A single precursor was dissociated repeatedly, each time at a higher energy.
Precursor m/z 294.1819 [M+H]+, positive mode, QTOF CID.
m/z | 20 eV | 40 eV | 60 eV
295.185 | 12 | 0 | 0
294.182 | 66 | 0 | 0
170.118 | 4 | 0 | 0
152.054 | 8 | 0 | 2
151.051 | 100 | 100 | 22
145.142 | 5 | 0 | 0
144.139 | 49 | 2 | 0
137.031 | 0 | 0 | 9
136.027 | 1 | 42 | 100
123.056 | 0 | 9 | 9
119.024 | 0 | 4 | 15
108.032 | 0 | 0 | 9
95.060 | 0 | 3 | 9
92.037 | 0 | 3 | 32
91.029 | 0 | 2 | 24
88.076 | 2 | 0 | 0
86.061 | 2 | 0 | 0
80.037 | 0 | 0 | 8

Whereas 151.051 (C7H7N2O2+) is the most intense fragment under gentle conditions, 136.027 (C6H4N2O2+) prevails under harsh ones.
Q: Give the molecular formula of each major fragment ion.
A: 151.051 C7H7N2O2+; 144.139 C8H18NO+; 136.027 C6H4N2O2+; 119.024 C6H3N2O+; 92.037 C5H4N2+; 91.029 C5H3N2+
Q: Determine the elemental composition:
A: C15H23N3O3
Q: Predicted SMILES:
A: COc1ncccc1NC(=O)N1CCCOC(C(C)C)C1
